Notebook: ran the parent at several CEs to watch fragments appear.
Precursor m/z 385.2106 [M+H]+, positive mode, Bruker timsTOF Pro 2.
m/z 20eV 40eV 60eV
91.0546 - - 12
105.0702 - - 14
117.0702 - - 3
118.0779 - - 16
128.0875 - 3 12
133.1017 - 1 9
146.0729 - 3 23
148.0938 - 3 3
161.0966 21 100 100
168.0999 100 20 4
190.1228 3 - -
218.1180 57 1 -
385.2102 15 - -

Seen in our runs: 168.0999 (C7H13F3N+) tops the low-energy scan, 161.0966 (C11H13O+) tops the high-energy scan.
{"formula": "C20H27F3N2O2", "smiles": "CC(C)(C)c1ccc(C(=O)NCC(=O)N2CCC(C(F)(F)F)C2(C)C)cc1"}
